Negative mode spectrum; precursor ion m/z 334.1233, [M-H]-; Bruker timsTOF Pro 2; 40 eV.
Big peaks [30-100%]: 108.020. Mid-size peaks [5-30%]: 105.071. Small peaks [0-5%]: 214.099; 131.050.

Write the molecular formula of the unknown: C16H21N3O3S
What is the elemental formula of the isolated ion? C16H20N3O3S-
Assign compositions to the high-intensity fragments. 214.099 C12H12N3O-, 131.050 C9H7O-, 108.020 C4H2N3O-, 105.071 C8H9-
Give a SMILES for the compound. CCS(=O)(=O)CCn1cc(NC(=O)Cc2ccccc2C)cn1
